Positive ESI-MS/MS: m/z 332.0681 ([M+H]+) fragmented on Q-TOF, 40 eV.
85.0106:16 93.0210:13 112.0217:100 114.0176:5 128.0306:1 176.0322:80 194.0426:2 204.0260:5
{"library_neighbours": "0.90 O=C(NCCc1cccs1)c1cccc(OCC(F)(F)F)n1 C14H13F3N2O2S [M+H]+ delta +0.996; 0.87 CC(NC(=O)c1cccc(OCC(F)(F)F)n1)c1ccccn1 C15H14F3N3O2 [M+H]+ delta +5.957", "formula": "C13H12F3N3O2S", "precursor_ion": "C13H13F3N3O2S+", "rdbe": "8", "groups": "amide; pyridine; thiazole; trifluoromethyl", "smiles": "O=C(NCCc1cscn1)c1cccc(OCC(F)(F)F)n1"}
